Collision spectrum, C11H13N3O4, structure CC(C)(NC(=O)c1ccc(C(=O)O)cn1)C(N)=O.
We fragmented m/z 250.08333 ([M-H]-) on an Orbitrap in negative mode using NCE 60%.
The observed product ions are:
41.99811 [65%] [CNO-]; 52.01879 [5%] [C3H2N-]; 76.01881 [9%] [C5H2N-]; 80.05010 [6%] [C5H6N-]; 84.04501 [6%] [C4H6NO-]; 101.07159 [100%] [C4H9N2O-]; 103.02977 [10%] [C6H3N2-]; 111.05596 [12%] [C5H7N2O-]; 121.04031 [8%] [C6H5N2O-]; 127.05087 [10%] [C5H7N2O2-]; 147.04343 [5%]; 188.08241 [10%] [C10H10N3O-]
